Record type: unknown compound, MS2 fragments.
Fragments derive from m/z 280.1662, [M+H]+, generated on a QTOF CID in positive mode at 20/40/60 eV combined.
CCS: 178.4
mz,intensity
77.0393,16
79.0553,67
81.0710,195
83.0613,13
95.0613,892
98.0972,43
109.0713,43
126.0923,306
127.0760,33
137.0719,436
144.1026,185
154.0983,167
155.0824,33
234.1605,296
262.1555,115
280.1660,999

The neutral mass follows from [M+H]+ as 280.1662 - 1.0073 = 279.1589 Da.
Only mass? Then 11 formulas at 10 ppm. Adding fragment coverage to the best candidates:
C14H21N3O3 +2.3 ppm, 99%
C8H22N7O2P +6.0 ppm, 83%
C12H18FN7 -6.6 ppm, 59%
With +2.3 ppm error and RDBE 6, C14H21N3O3 fits the fragments better than the alternatives.
Assign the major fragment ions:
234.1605 C13H20N3O+, loss of formic acid (or H2O + CO) (CH2O2)
137.0719 C7H9N2O+, loss of C7H13NO2
126.0923 C7H12NO+, loss of C7H10N2O2
95.0613 C5H7N2+, loss of C9H15NO3
81.0710 C6H9+, loss of C8H13N3O3
Fragment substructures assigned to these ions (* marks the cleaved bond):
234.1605 *C1CCC(NC(=O)CCc2cnn(C)c2)CC1
137.0719 *C(=O)CCc1cnn(C)c1
95.0613 *Cc1cnn(C)c1
81.0710 *C1CCC(*)CC1
The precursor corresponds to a C14H21N3O3 species with structure Cn1cc(CCC(=O)NC2CCC(C(=O)O)CC2)cn1.
